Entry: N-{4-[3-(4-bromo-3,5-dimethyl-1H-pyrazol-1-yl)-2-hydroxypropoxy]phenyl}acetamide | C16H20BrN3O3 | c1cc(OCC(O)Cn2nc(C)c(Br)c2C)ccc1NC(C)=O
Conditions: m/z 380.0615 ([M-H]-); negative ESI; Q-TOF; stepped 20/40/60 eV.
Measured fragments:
134.0248 999 = C7H4NO2-;
149.0469 543 = C8H7NO2-;
150.0546 113 = C8H8NO2-;
164.0696 37 = C9H10NO2-;
380.0617 295 = C16H19BrN3O3-
Ion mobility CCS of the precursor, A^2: 185.0
